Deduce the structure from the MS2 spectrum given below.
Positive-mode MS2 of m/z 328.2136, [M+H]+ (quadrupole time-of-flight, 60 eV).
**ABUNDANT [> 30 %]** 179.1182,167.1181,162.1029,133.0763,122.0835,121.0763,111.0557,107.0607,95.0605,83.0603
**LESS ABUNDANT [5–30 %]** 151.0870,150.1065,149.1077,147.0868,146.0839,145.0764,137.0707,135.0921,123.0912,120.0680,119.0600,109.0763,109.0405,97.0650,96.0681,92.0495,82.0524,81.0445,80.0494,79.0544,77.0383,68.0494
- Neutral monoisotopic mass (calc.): 327.2059
- Formula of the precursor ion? C18H26N5O+
- Main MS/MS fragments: 179.1182 C10H15N2O+, 162.1029 C9H12N3+, 133.0763 C8H9N2+, 111.0557 C5H7N2O+, 83.0603 C4H7N2+
- Annotation, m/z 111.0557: C5H7N2O+
- Precursor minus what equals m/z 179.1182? C8H11N3
- Molecular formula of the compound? C18H25N5O
- Degrees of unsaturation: 9
- Which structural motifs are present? imidazole, pyrimidine
- Proposed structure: n1c(NCC2CCCOC2c2nccn2C)cc(C)nc1C1CC1
